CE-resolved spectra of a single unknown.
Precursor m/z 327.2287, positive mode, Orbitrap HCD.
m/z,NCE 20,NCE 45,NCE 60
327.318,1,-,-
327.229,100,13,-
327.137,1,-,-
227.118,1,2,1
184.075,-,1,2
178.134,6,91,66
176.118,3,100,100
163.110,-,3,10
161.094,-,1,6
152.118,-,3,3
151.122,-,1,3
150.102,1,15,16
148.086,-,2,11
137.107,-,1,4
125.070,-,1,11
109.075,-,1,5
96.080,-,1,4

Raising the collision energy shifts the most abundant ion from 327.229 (C18H27N6+) to 176.118 (C10H14N3+).
Question: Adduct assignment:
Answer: [M+H]+
Question: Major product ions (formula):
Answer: 178.134 C10H16N3+, 176.118 C10H14N3+, 163.110 C9H13N3+, 150.102 C8H12N3+, 148.086 C8H10N3+
Question: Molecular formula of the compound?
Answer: C18H26N6
Question: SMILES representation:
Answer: CCc1c(C)nc(C)nc1N1CCN(c2nc(C)cc(C)n2)CC1
